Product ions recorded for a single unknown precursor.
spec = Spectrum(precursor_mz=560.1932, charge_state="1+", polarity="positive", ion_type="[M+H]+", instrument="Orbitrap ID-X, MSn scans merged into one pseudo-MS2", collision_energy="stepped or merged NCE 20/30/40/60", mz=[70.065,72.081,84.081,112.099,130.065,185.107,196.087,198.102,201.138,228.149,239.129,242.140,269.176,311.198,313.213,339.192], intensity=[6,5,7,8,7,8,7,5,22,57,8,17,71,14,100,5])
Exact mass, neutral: 559.1865
Which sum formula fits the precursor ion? C26H32Cl2N7O3+
Key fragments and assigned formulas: 313.213 C17H25N6+, 311.198 C17H23N6+, 242.140 C13H16N5+
How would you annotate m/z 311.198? C17H23N6+
m/z 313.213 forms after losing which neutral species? C9H7Cl2NO3
What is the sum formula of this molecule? C26H31Cl2N7O3
Anyone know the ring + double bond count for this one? 14
Likely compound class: Piperazines
Substructure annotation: methoxy, tertiary amine, aniline nitrogen, urea, benzene ring, piperazine, pyrimidine
State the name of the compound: Infigratinib
Best-matching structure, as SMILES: CCN1CCN(c2ccc(Nc3cc(N(C)C(=O)Nc4c(Cl)c(OC)cc(OC)c4Cl)ncn3)cc2)CC1
